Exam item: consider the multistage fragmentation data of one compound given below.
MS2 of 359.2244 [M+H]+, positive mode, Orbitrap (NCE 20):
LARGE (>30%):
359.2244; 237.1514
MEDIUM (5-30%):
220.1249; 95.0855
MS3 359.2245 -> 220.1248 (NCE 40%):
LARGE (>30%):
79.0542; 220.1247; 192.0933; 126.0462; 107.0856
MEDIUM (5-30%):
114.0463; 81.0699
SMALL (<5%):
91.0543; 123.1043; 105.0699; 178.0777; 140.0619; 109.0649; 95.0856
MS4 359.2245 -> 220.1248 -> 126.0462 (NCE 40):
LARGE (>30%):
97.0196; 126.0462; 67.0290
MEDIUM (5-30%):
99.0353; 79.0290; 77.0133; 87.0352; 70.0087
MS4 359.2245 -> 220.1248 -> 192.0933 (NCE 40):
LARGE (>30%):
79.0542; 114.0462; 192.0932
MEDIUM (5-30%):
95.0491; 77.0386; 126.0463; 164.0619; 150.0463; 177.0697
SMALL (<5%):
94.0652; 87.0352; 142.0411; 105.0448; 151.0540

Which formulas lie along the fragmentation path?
C20H28FN4O+ -(C8H13NO)-> C12H15FN3+ -(C7H10)-> C5H5FN3+
C20H28FN4O+ -(C8H13NO)-> C12H15FN3+ -(C2H4)-> C10H11FN3+
Q: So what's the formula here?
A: C20H27FN4O
Q: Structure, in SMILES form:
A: O=C(NC12CCCC1N(c1cc(F)ncn1)CCC2)C1CC2CCCC21
